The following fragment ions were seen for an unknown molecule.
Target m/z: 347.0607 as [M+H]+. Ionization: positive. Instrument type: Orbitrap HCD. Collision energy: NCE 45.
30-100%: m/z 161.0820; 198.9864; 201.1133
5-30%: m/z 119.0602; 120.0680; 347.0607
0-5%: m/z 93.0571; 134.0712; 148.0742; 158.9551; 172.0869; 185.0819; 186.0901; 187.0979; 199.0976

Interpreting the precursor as [M+H]+ gives M = 347.0607 - 1.0073, i.e. 346.0534 Da.
Elemental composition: C14H15BrN6, -2.1 ppm, RDBE 10.
Key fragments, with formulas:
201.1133 C11H13N4+, loss of C3H3BrN2
198.9864 C7H8BrN2+, loss of C7H8N4
186.0901 C10H10N4+, loss of C4H6BrN2
161.0820 C8H9N4+, loss of C6H7BrN2
158.9551 C4H4BrN2+, loss of C10H12N4
120.0680 C7H8N2+, loss of C7H8BrN4
119.0602 C7H7N2+, loss of C7H9BrN4
Pieces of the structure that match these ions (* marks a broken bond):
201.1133 *CC1CN(c2nc3cccnc3n2C)C1
198.9864 *CC(C*)Cn1cc(Br)cn1
186.0901 *C1CN(c2nc3cccnc3n2C)C1
158.9551 *Cn1cc(Br)cn1
What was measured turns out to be C1C(Cn2cc(Br)cn2)CN1c1nc2cccnc2n1C, i.e. C14H15BrN6.
